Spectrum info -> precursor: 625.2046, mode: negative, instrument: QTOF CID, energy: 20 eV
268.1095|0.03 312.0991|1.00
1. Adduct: [2M-H]-
2. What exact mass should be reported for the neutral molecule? 313.1063
3. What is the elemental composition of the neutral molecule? C16H15N3O4
4. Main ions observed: 312.0991 C16H14N3O4-, 268.1095 C15H14N3O2-
5. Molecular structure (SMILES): NC(=O)C(Cc1ccccc1)NC(=O)c1ccnc(C(=O)O)c1
6. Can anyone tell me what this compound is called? 4-[(1-carbamoyl-2-phenylethyl)carbamoyl]pyridine-2-carboxylic acid
